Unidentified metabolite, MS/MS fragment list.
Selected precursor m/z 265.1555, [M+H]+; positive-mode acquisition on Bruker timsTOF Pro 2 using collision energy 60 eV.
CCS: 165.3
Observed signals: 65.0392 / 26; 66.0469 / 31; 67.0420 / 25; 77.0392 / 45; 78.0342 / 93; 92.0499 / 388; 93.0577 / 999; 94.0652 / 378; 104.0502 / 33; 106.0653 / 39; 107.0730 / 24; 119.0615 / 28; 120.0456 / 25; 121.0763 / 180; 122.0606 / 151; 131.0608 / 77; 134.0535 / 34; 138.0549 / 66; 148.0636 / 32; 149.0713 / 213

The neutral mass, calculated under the [M+H]+ assumption, is 265.1555 - 1.0073 = 264.1482 Da.
My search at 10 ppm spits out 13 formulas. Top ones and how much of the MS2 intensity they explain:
C14H20N2O3 +3.1 ppm, 97%
C12H17FN6 -6.2 ppm, 82%
C7H17FN8O2 +9.0 ppm, 64%
Only C14H20N2O3 explains m/z 138.0549, assigning it to C7H8NO2+; C12H17FN6 does not.
Fragment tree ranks C14H20N2O3 first (+3.1 ppm, RDBE 6).
So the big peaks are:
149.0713 C8H9N2O+, loss of C6H12O2
122.0606 C7H8NO+, loss of C7H13NO2
121.0763 C7H9N2+, loss of C7H12O3
94.0652 C6H8N+, loss of C8H13NO3
93.0577 C6H7N+, loss of C8H14NO3
92.0499 C6H6N+, loss of C8H15NO3
78.0342 C5H4N+, loss of C9H17NO3
Assign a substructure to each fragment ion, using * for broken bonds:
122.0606 *C(=O)c1ccc(C)nc1
94.0652 *c1ccc(C)nc1
93.0577 *c1ccc(C)nc1
92.0499 *c1ccc(C)nc1
Conclusion: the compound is Cc1ccc(C(=O)N(CC(=O)O)CC(C)(C)C)cn1, formula C14H20N2O3.
